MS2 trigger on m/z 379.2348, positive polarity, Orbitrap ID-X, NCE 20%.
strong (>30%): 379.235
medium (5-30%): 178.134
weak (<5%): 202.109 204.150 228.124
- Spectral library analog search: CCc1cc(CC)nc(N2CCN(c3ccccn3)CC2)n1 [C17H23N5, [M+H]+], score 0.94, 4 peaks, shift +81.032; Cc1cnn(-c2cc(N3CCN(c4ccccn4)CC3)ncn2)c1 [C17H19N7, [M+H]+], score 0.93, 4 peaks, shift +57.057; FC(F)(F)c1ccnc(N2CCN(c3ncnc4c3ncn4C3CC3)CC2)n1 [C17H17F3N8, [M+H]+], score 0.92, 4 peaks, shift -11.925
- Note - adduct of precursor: [M+H]+
- So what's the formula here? C20H26N8
- Can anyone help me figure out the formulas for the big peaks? 202.109 C10H12N5+, 178.134 C10H16N3+
- Any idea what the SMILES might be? Cc1ccn(-c2ccc(N3CCN(c4ccc(C(C)(C)C)nn4)CC3)nn2)n1
